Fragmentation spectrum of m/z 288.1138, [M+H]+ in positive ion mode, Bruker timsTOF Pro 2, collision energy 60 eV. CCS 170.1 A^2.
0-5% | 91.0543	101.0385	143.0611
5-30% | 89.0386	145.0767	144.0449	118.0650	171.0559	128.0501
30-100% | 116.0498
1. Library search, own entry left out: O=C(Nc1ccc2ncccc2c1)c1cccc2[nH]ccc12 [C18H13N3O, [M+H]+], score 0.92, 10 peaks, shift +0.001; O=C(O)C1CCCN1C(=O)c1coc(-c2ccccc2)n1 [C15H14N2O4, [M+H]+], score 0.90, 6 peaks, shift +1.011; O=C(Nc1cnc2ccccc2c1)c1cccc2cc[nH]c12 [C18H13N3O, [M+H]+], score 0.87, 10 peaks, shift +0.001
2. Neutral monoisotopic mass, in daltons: 287.1059
3. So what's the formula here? C18H13N3O
4. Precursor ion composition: C18H14N3O+
5. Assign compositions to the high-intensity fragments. 171.0559 C10H7N2O+; 145.0767 C9H9N2+; 144.0449 C9H6NO+; 128.0501 C9H6N+; 118.0650 C8H8N+; 116.0498 C8H6N+
6. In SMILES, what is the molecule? O=C(Nc1cnc2ccccc2c1)c1cccc2[nH]ccc12
